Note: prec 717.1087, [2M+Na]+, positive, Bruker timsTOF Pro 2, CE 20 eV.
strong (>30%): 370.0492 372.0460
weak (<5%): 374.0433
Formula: C14H18ClNO5S
